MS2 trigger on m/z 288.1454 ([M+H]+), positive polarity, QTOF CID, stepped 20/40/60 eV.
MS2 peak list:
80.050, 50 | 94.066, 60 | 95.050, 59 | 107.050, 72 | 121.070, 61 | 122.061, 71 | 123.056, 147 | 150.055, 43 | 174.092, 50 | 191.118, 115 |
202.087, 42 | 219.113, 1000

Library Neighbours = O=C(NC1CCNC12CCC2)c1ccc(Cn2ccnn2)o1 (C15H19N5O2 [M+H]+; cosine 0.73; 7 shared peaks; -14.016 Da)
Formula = C14H17N5O2
Smiles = c1(Cn2ccnn2)ccc(C(=O)N2CC3CCC3(N)C2)o1
